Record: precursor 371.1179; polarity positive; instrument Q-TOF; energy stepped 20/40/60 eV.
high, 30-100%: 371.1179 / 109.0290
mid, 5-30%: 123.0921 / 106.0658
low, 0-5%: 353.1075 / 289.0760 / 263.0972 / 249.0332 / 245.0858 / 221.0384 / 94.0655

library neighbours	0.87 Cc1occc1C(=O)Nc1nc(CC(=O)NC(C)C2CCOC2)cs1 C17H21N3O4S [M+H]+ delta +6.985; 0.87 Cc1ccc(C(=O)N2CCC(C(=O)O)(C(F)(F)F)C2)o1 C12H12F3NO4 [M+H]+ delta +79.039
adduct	[M+H]+
formula	C18H18N4O3S
fragments	123.0921 C7H11N2+; 109.0290 C6H5O2+; 106.0658 C7H8N+
groups	amide, pyridine, furan, thiazole
smiles	c1(NC(=O)c2ccoc2C)nc(CC(=O)NCCc2cccnc2)cs1
